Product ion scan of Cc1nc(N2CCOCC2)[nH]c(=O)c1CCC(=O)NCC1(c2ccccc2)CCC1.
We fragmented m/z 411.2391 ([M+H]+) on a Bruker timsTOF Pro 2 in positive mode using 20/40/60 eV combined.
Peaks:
abundant (>30%): 208.1087 [C10H14N3O2+],250.1190 [C12H16N3O3+]
less abundant (5-30%): 411.2399 [C23H31N4O3+],96.0451
low abundance (<5%): 222.1238 [C11H16N3O2+],164.0827 [C8H10N3O+],91.0549 [C7H7+],162.1286 [C11H16N+],178.0982 [C9H12N3O+]
Collision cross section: 207.5
